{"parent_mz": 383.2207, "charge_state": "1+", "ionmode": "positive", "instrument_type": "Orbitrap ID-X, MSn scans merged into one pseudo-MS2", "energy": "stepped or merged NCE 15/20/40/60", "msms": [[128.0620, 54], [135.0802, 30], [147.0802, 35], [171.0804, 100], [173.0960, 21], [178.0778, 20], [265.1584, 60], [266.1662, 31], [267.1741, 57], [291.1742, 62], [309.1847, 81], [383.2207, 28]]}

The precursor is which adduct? [M+H-H2O]+. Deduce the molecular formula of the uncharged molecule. C24H32O5. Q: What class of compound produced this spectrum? Pregnane steroids. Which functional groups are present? ester, ketone, alcohol, steroid-type tetracycle. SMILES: CCC(=O)OC1(C(C)=O)CCC2C3CCC4=CC(=O)C=CC4(C)C3C(O)CC21C. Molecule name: deprodone propionate.
